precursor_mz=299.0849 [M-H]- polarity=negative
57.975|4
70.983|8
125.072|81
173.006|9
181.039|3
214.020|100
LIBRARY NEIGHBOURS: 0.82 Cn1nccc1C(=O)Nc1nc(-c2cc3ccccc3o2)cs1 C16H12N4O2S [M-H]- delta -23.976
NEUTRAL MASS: 300.0932
CANDIDATE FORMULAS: C8H20N4O4S2 (-1.4 ppm), C16H16N2O2S (-3.6 ppm), C10H15F3N2O5 (-3.8 ppm), C14H10F2N6 (-4.4 ppm); 24 CHNOPSFCl formulas within 5 ppm
FORMULA: C16H16N2O2S
SMILES: CC(C)(C)C(=O)Nc1nc(-c2cc3ccccc3o2)cs1
INSTRUMENT: Orbitrap ID-X
COLLISION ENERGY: NCE 60
